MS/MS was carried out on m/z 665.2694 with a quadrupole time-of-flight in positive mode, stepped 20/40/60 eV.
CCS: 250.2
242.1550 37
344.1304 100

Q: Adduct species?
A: [2M+Na]+
Q: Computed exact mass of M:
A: 321.1399
Q: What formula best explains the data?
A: C17H23NO3S
